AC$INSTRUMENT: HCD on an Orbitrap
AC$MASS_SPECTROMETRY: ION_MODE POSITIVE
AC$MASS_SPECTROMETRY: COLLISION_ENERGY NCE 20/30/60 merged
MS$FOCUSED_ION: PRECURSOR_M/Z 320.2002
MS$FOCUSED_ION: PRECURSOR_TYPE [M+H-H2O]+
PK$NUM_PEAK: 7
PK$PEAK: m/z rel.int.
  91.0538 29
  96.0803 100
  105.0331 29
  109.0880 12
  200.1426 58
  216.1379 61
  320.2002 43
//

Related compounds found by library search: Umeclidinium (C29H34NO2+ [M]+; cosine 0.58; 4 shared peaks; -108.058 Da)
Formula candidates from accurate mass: C17H28ClN5 (+0.5 ppm), C22H27NO2 (-2.0 ppm), C13H29FN5O2P (-2.4 ppm), C15H24FN7O (+2.5 ppm); 14 CHNOPSFCl formulas within 5 ppm
Elemental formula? C22H27NO2
Biosynthetic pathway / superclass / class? Alkaloids / Lysine alkaloids / Piperidine alkaloids
Proposed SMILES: CN1C(CC(=O)c2ccccc2)CCCC1CC(O)c1ccccc1
Substance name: lobeline
Family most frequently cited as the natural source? Campanulaceae
